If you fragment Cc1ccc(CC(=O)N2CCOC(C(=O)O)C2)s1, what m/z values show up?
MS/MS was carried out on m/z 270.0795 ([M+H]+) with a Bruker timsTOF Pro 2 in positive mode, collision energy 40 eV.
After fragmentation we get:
# ABUNDANT
111.027 [C6H7S+]
# LESS ABUNDANT
77.039, 86.061 [C4H8NO+]
# LOW ABUNDANCE
78.047, 132.066 [C5H10NO3+]
